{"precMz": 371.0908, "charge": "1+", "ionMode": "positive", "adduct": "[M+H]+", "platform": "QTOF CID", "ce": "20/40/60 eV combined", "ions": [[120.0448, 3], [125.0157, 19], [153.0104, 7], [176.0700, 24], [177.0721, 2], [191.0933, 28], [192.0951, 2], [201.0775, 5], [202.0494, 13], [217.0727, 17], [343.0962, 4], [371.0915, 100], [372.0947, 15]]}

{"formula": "C18H15ClN4O3", "groups": "amide, methoxy, benzene ring, aryl chloride", "smiles": "COc1ccccc1-c1nnc(NC(=O)C2Cc3cc(Cl)ccc3O2)[nH]1", "name": "5-chloro-N-[5-(2-methoxyphenyl)-4H-1,2,4-triazol-3-yl]-2,3-dihydro-1-benzofuran-2-carboxamide"}
